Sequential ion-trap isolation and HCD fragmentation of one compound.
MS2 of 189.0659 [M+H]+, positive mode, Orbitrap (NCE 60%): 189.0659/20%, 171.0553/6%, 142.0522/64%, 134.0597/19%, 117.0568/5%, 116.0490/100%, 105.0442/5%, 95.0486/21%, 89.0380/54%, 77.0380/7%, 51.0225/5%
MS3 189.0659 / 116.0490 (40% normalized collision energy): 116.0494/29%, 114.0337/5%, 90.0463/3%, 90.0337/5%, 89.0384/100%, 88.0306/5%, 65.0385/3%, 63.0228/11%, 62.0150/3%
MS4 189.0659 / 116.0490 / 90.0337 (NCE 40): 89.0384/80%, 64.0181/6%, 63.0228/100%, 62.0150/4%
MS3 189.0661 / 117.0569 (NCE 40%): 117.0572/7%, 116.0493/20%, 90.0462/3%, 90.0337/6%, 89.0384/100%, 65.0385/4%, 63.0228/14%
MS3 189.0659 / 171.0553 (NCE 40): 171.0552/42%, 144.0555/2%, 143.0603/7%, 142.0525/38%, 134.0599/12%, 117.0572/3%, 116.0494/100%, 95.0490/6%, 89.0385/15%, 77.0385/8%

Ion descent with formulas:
C10H9N2O2+, minus H2O gives C10H7N2O+
Formula: C10H8N2O2
Smiles: O=C(O)c1ccn(-c2ccccc2)n1
